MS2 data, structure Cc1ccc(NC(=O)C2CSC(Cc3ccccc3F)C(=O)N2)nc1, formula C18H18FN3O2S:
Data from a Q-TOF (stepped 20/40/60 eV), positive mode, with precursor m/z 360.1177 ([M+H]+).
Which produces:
92.050 22 C6H6N+
109.045 17 C7H6F+
109.076 97 C6H9N2+
133.077 19 C8H9N2+
135.056 16
149.071 14 C8H9N2O+
153.017 12 C8H6FS+
161.071 14 C9H9N2O+
162.073 14 C10H9FN+
179.033 9 C10H8FS+
196.059 16 C10H11FNS+
229.114 13
289.081 9
315.097 18 C17H16FN2OS+
360.119 100 C18H19FN3O2S+
CCS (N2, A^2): 186.3
